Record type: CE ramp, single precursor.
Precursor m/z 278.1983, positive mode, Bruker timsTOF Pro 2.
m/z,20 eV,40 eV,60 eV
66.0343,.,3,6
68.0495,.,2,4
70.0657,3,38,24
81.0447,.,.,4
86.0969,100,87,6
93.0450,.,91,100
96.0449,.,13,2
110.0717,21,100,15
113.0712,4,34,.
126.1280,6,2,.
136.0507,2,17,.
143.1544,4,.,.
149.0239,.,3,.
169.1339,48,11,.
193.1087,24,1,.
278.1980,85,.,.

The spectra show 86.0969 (C5H12N+) as the strongest signal at low energy, with 93.0450 (C5H5N2+) taking its place at high energy.
adduct	[M+H]+
fragments	193.1087 C9H13N4O+; 169.1339 C9H17N2O+; 136.0507 C6H6N3O+; 113.0712 C5H9N2O+; 110.0717 C5H8N3+; 96.0449 C5H6NO+; 93.0450 C5H5N2+; 86.0969 C5H12N+
formula	C14H23N5O
smiles	C(NC(=O)NCc1cnccn1)C1CCN1C(C)(C)C
